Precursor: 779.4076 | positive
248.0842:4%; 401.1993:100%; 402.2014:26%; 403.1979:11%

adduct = [2M+Na]+
neutral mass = 378.2089
formula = C19H30N4O2S
instrument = Bruker timsTOF Pro 2
collision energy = 20/40/60 eV combined
ccs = 272.8
